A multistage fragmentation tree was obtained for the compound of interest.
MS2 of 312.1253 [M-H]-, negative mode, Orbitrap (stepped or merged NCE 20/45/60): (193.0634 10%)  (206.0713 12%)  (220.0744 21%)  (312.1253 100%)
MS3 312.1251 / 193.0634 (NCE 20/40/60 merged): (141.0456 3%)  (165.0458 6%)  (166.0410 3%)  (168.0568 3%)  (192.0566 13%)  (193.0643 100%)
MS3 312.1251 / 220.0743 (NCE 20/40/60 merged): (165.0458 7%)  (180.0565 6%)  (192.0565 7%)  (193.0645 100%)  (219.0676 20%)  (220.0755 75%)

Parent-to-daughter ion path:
C19H14N5-, minus C7H7N2 gives C12H7N3-
C19H14N5-, minus C6H6N gives C13H8N4-
Proposed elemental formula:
C19H15N5
Tentative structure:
n1c2ccccc2n2c(NCc3ccccn3)cc(C)c(C#N)c12
